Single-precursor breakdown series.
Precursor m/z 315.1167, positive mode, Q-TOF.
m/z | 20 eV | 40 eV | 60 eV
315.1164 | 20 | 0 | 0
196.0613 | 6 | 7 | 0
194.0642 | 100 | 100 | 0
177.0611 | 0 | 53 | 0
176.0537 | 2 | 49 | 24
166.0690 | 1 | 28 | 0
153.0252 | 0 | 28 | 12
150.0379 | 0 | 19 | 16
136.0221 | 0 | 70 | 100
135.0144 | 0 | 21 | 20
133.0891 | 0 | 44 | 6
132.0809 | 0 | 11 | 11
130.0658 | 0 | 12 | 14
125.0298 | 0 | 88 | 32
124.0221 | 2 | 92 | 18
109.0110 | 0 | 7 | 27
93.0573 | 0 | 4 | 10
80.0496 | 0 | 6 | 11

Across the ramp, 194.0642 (C10H12NOS+) is the base peak at the low end and 136.0221 (C7H6NS+) at the high end.
Q: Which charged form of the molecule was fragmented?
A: [M+H]+
Q: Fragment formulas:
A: 194.0642 C10H12NOS+; 177.0611 C10H11NS+; 176.0537 C10H10NS+; 166.0690 C9H12NS+; 153.0252 C7H7NOS+; 150.0379 C8H8NS+; 136.0221 C7H6NS+; 135.0144 C7H5NS+
Q: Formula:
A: C17H18N2O2S
Q: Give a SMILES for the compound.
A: O=C(CN1CCCS(=O)c2ccccc21)Nc1ccccc1
